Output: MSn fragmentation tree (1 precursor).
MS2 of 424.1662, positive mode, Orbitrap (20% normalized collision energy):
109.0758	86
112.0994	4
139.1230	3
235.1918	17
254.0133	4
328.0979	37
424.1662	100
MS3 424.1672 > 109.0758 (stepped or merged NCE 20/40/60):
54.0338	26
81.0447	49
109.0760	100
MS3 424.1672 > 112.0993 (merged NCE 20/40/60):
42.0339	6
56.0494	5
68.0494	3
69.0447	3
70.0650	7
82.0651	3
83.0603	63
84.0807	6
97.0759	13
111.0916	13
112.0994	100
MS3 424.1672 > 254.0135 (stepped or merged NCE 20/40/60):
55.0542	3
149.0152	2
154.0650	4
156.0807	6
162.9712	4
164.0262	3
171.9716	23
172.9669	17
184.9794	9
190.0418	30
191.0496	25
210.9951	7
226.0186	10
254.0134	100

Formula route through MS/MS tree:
C20H28Cl2N5O+ -(C14H19Cl2N3O)-> C6H9N2+
C20H28Cl2N5O+ -(C14H16Cl2N3O)-> C6H12N2+
C20H28Cl2N5O+ -(C8H18N4)-> C12H10Cl2NO+
Which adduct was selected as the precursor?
[M+H]+
From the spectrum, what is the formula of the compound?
C20H27Cl2N5O
Compound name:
N-(2,3-dichlorophenyl)-2-{4-[(1-ethyl-1H-imidazol-2-yl)methyl]-1,4-diazepan-1-yl}propanamide
Give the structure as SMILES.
CCn1ccnc1CN1CCCN(C(C)C(=O)Nc2cccc(Cl)c2Cl)CC1
